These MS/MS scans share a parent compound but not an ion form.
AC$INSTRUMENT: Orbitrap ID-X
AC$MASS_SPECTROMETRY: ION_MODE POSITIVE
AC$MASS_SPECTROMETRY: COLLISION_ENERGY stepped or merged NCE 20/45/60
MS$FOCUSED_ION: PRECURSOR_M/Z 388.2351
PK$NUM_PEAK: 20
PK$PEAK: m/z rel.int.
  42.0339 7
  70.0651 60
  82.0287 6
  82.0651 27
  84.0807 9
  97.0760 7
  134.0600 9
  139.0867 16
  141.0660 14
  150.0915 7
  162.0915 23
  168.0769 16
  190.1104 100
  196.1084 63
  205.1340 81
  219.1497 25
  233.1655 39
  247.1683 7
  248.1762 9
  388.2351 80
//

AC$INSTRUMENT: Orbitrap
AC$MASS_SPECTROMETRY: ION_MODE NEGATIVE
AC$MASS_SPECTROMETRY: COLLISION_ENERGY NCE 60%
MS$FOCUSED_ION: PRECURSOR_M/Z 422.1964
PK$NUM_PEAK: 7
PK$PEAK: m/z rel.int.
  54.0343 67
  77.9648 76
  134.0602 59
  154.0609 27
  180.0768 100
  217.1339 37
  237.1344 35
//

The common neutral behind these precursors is 387.2278 from 388.2351 as [M+H]+; 387.2270 from 422.1964 as [M+Cl]-.
State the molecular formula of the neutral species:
C20H29N5O3
Exercise: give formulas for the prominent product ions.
from the [M+Cl]- precursor, 217.1339 C13H17N2O-; 54.0343 C3H4N-
Which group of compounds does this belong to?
Organoheterocyclic compounds > Diazinanes > Piperazines
Give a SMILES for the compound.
COc1ccccc1N1CCN(CCCNc2cc(=O)n(C)c(=O)n2C)CC1
Substance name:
urapidil
